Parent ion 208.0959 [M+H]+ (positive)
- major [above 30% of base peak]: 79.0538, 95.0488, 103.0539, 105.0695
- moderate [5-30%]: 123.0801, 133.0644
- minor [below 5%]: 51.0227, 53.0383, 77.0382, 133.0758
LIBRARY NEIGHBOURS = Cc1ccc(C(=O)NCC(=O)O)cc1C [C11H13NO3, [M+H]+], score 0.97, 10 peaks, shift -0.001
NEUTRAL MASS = 207.0895
FORMULA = C11H13NO3
PRECURSOR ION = C11H14NO3+
FRAGMENTS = 133.0644 C9H9O+; 105.0695 C8H9+; 103.0539 C8H7+
NEUTRAL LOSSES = C2H5NO2 (glycine) to 133.0644
DIAGNOSTIC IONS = 77.0382 = phenyl
RDBE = 6
SMILES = Cc1cc(C)cc(C(=O)NCC(=O)O)c1
NAME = 3,5-dimethylbenzoic acid glycine
INSTRUMENT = Orbitrap ID-X
COLLISION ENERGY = 60% (normalized)
